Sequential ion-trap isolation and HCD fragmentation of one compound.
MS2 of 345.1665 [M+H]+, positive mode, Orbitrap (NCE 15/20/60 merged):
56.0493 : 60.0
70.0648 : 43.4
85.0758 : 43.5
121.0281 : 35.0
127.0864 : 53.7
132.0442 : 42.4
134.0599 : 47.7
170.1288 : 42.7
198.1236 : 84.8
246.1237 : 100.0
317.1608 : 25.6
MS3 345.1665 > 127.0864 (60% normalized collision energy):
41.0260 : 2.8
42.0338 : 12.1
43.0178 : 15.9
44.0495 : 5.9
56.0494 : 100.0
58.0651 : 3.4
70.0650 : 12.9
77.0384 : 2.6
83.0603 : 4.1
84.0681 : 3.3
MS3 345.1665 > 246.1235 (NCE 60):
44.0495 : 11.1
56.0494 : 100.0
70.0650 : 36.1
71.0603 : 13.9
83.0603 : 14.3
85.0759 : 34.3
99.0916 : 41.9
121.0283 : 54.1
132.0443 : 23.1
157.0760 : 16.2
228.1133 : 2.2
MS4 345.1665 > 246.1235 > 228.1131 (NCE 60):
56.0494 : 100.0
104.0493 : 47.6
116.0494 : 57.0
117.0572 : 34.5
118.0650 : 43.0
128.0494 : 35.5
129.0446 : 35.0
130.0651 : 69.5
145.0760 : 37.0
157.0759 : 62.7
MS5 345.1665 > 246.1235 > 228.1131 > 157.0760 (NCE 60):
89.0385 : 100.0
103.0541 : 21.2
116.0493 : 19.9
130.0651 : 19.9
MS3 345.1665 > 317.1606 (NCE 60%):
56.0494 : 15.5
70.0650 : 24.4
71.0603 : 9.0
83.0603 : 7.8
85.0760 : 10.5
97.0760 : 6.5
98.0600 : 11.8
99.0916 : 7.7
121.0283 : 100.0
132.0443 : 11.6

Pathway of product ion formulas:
C16H21N6O3+ -(C10H10N4O2)-> C6H11N2O+
C16H21N6O3+ -(N2)-> C16H21N4O3+
Question: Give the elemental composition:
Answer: C16H20N6O3
Question: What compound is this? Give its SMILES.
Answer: C1CN(C(=O)Cn2nnc3ccccc3c2=O)CCN1C(=O)NCC
